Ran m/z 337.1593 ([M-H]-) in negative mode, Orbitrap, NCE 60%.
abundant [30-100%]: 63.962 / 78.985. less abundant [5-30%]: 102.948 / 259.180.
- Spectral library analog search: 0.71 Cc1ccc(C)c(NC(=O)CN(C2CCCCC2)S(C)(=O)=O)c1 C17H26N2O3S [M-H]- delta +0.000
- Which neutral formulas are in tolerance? C15H20F2N6O (-0.3 ppm), C17H26N2O3S (+0.5 ppm), C25H22O (-1.4 ppm), C16H28ClFO4 (+1.7 ppm), C14H24F6O2 (-4.4 ppm); 22 CHNOPSFCl formulas within 5 ppm
- What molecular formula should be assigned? C17H26N2O3S
- What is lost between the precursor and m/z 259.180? CH2O2S
- Give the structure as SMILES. CC(NC(=O)CN(C1CCCCC1)S(C)(=O)=O)c1ccccc1
